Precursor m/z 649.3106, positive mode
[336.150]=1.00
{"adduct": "[2M+Na]+", "formula": "C15H21F2N3O2", "instrument": "Bruker timsTOF Pro 2", "collision_energy": "40 eV", "ccs": "254.3"}
